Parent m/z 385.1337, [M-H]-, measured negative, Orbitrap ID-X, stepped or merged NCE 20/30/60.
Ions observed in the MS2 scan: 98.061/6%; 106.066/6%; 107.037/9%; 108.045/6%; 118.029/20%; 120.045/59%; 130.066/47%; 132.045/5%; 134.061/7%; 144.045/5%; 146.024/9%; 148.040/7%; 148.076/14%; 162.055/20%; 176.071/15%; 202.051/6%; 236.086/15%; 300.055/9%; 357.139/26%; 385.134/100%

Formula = C19H22N4O3S
Smiles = CC1Oc2ccccc2N(CC(=O)NC2CCN(c3nccs3)CC2)C1=O
